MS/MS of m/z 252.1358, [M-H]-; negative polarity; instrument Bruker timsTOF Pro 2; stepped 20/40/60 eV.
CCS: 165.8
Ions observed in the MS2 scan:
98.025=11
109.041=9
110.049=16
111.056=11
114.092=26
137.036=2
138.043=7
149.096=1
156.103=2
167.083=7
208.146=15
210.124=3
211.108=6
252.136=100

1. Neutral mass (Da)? 253.1426
2. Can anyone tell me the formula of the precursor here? C12H18N3O3-
3. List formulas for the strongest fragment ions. 208.146 C11H18N3O-; 114.092 C6H12NO-; 111.056 C5H7N2O-; 110.049 C5H6N2O-; 98.025 C4H4NO2-
4. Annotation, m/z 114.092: C6H12NO-
5. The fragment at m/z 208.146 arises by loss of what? CO2
6. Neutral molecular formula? C12H19N3O3
7. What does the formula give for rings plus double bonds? 5
8. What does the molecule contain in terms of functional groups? urea, morpholine
9. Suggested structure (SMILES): Cc1noc(C)c1NC(=O)N1CC(C)OC(C)C1
